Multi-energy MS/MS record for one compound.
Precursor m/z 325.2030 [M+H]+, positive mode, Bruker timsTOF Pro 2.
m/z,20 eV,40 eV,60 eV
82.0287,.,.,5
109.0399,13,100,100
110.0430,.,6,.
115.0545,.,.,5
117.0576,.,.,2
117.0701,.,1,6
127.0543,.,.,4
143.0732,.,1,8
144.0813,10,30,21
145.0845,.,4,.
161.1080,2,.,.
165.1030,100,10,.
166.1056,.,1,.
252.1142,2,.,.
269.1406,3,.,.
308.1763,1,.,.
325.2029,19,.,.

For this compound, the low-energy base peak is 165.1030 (C9H13N2O+) and the high-energy base peak is 109.0399 (C5H5N2O+).
Exercise: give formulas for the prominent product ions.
165.1030 C9H13N2O+; 144.0813 C10H10N+; 109.0399 C5H5N2O+
Top-ranked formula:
C19H24N4O
Deduced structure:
CCC(C)n1ncc(C(=O)NCCc2c[nH]c3ccccc23)c1C
